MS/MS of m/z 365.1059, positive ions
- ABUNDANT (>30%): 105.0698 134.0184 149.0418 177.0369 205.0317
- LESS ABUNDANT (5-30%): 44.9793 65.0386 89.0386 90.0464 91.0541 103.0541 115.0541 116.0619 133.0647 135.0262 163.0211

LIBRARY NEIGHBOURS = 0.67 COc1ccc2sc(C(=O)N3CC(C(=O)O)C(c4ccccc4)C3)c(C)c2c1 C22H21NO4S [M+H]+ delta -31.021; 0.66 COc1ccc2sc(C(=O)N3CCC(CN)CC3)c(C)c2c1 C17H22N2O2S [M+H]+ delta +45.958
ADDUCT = [M+H]+
FORMULA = C19H16N4O2S
GROUPS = thioether, benzene ring
SMILES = Cc1ccc(-n2nnnc2SCc2cc(=O)oc3cc(C)ccc23)cc1
INSTRUMENT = Orbitrap ID-X, MSn scans merged into one pseudo-MS2
COLLISION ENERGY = NCE 15/20/40/60 merged
